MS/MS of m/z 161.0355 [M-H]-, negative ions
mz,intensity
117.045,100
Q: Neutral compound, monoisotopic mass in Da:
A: 162.0429
Q: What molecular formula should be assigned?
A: C8H6N2O2
Q: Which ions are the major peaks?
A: 117.045 C7H5N2-
Q: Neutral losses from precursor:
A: CO2 (carbon dioxide) to 117.045
Q: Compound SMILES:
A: O=C(O)c1c[nH]c2cccnc12
Q: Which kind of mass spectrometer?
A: Orbitrap ID-X
Q: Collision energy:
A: NCE 60
